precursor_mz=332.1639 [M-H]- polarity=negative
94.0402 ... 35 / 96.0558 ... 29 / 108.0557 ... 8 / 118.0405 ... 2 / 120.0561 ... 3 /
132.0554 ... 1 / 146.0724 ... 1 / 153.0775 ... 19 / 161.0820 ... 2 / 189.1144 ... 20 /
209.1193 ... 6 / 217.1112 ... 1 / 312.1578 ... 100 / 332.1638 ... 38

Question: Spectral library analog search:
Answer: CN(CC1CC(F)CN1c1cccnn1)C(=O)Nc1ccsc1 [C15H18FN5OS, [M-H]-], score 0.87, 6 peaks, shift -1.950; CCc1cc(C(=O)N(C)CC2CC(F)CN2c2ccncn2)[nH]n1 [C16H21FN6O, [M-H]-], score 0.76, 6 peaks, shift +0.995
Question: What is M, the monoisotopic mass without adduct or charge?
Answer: 333.1713
Question: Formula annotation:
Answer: C15H20FN7O
Question: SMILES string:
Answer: CN(CC1CC(F)CN1c1cccnn1)C(=O)Nc1ccnn1C
Question: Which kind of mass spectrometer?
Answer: Bruker timsTOF Pro 2
Question: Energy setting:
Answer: 20 eV
Question: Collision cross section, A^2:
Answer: 183.0
